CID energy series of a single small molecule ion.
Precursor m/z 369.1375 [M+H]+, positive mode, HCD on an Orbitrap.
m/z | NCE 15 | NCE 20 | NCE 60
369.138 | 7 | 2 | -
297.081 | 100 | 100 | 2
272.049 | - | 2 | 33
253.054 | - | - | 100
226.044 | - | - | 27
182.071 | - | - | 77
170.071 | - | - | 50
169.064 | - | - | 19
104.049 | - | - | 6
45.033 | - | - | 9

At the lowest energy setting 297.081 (C15H13N4OS+) is the base peak; at the highest, 253.054 (C13H9N4S+) is.
1. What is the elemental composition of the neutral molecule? C19H20N4O2S
2. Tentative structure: s1cc(C(=O)N2CCOCC2(C)C)nc1-c1cnn(-c2ccccc2)c1
